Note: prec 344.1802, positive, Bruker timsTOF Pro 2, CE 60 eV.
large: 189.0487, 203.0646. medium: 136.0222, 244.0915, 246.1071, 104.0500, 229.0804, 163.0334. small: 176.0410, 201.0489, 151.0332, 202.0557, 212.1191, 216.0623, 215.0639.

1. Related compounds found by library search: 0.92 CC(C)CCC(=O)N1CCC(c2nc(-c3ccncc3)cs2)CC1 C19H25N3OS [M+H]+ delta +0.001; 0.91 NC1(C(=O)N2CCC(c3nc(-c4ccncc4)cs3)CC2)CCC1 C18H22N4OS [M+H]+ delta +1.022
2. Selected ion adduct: [M+H]+
3. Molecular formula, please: C19H25N3OS
4. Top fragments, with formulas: 246.1071 C13H16N3S+, 244.0915 C13H14N3S+, 229.0804 C13H13N2S+, 203.0646 C11H11N2S+, 189.0487 C10H9N2S+, 163.0334 C8H7N2S+, 136.0222 C7H6NS+, 104.0500 C7H6N+
5. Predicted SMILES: CC(C)(C)CC(=O)N1CCC(c2nc(-c3ccncc3)cs2)CC1
